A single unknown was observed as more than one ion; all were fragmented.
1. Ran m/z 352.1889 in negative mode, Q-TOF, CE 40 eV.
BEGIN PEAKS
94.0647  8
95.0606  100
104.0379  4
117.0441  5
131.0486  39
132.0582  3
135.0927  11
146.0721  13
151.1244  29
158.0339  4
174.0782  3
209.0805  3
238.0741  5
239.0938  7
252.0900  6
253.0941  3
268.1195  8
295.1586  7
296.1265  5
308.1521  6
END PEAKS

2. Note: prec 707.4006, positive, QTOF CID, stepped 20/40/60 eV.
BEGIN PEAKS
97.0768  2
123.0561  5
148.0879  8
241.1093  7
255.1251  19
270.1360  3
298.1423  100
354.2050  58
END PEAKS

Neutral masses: 353.1962 from 352.1889 as [M-H]-, 353.1967 from 707.4006 as [2M+H]+.
Provide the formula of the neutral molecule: C18H23N7O. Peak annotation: from the [M-H]- precursor, 151.1244 C9H15N2-, 146.0721 C8H8N3-, 135.0927 C8H11N2-, 95.0606 C5H7N2-, 94.0647 C6H8N-. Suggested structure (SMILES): CCc1c(C(=O)Nc2cccc(-c3nnnn3C)c2)cnn1C(C)(C)C.
